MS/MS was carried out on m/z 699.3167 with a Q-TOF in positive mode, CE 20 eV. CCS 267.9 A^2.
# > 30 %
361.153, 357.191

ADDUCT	[2M+Na]+
FORMULA	C20H22N2O3
FRAGMENTS	361.153 C20H22N2NaO3+
